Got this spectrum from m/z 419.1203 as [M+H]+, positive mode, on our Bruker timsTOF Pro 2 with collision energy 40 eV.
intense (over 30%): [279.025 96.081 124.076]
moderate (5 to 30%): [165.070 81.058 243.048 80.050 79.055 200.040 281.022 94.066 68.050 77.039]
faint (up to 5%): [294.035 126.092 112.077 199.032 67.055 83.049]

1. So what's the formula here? C21H23ClN2O3S
2. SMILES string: c1(C)noc(CC)c1CNC(c1ccc(Cl)cc1)c1cccc(S(C)(=O)=O)c1
